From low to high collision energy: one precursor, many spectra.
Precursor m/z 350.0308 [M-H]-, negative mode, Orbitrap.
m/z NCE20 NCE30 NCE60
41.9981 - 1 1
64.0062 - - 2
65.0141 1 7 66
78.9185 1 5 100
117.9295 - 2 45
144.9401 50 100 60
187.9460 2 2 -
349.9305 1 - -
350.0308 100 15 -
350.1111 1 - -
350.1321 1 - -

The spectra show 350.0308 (C15H14BrFN3O-) as the strongest signal at low energy, with 78.9185 (Br-) taking its place at high energy.
fragments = 144.9401 C3H2BrN2-, 78.9185 Br-, 65.0141 C3HN2-
formula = C15H15BrFN3O
smiles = C(c1cccc(F)c1)C1CCCN1C(=O)c1[nH]ncc1Br
